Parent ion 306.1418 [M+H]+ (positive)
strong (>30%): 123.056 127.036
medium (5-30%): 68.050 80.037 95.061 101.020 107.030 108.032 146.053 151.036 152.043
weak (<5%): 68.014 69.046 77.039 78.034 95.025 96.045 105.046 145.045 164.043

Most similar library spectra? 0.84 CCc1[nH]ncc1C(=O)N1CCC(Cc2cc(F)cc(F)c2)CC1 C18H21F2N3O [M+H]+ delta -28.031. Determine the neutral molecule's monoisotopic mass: 305.1340. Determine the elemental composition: C16H17F2N3O. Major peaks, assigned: 127.036 C7H5F2+, 123.056 C6H7N2O+, 108.032 C5H4N2O+. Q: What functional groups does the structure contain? amide, benzene ring, pyrazole, aryl fluoride. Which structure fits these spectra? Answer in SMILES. CCc1[nH]ncc1C(=O)N1CC(Cc2ccc(F)c(F)c2)C1. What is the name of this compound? 4-{3-[(3,4-difluorophenyl)methyl]azetidine-1-carbonyl}-5-ethyl-1H-pyrazole. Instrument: Bruker timsTOF Pro 2. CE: 60 eV. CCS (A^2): 168.4.
